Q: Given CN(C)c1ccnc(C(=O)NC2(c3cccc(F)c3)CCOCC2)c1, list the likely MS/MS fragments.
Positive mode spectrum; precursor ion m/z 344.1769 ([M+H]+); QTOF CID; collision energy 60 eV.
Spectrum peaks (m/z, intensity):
MZ | Rel. Int. | annotation
79.042 | 6 | 
80.050 | 5 | C5H6N+
81.058 | 5 | C5H7N+
92.050 | 6 | C6H6N+
93.057 | 6 | C6H7N+
94.065 | 10 | C6H8N+
101.039 | 6 | C8H5+
103.055 | 10 | C8H7+
106.053 | 15 | C6H6N2+
109.045 | 90 | C7H6F+
115.054 | 7 | C9H7+
121.045 | 13 | C8H6F+
121.076 | 100 | C7H9N2+
123.061 | 7 | C8H8F+
129.070 | 5 | C10H9+
133.045 | 5 | C9H6F+
134.053 | 10 | C9H7F+
135.061 | 8 | C9H8F+
146.053 | 18 | C10H7F+
149.077 | 14 | C10H10F+
